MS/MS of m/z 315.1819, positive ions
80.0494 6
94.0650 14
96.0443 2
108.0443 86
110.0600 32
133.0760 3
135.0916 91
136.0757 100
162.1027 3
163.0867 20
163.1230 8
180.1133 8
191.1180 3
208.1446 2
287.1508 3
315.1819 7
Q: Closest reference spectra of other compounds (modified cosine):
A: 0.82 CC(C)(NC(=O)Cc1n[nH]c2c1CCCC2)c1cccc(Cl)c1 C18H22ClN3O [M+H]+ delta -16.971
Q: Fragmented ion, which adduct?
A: [M+H]+
Q: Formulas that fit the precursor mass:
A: C8H24FN8O2P (+0.8 ppm), C17H22N4O2 (+1.1 ppm), C13H27FO7 (+1.7 ppm), C12H25F3N4S (-1.8 ppm), C12H23ClN8 (+3.8 ppm); 14 CHNOPSFCl formulas within 5 ppm
Q: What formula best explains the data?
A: C17H22N4O2
Q: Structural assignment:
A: CCOc1ncccc1CNC(=O)C1CCc2nc(C)[nH]c2C1
Q: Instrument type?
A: Orbitrap ID-X
Q: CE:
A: 45% (normalized)
